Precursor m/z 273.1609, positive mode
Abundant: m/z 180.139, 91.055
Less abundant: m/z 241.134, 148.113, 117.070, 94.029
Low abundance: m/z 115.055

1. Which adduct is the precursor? [M+H]+
2. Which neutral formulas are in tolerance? C13H21FN2O3 (0.0 ppm), C10H22F2N2O4 (-4.2 ppm), C16H20N2O2 (+4.2 ppm), C11H21ClN6 (+7.4 ppm), C13H21F5 (-10.0 ppm); 16 CHNOPSFCl formulas within 10 ppm
3. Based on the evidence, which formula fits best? C16H20N2O2
4. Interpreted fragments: 180.139 C11H18NO+, 148.113 C10H14N+, 91.055 C7H7+
5. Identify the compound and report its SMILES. COCC(Cc1ccccc1)N(C)C(=O)c1ccc[nH]1
6. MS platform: Bruker timsTOF Pro 2
7. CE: stepped 20/40/60 eV
